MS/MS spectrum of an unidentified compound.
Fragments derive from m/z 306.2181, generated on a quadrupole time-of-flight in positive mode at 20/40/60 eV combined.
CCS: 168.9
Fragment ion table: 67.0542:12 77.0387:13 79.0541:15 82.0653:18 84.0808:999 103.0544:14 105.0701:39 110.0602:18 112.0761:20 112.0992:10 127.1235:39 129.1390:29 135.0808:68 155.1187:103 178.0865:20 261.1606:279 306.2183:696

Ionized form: [M+H]+. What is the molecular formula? C17H27N3O2. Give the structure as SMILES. COc1ccccc1CCNC(=O)N1CCCC(N(C)C)C1. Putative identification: 3-(dimethylamino)-N-[2-(2-methoxyphenyl)ethyl]piperidine-1-carboxamide.
